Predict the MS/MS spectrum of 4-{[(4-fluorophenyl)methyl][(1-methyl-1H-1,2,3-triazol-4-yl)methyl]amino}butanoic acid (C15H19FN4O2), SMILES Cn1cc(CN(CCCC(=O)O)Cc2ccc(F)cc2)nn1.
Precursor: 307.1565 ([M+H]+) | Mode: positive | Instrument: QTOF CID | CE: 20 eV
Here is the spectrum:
MZ <- c(307.1565, 109.0455, 224.1085, 279.1508, 97.0765, 212.1090, 181.1094, 289.1452)
relInt <- c(100, 66, 24, 12, 8, 8, 8, 8)
